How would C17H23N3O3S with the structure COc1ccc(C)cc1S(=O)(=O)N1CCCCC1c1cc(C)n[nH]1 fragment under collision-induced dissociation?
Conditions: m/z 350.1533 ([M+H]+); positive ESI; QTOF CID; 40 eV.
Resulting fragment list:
strong (>30%): 91.0550 [C7H7+] 95.0612 [C5H7N2+] 149.1079 [C9H13N2+]
medium (5-30%): 77.0394 [C6H5+] 93.0706 [C7H9+] 109.0697 121.0734 133.0767 [C8H9N2+] 135.0923 [C8H11N2+] 137.0601 147.0922 [C9H11N2+] 185.0273 [C8H9O3S+]
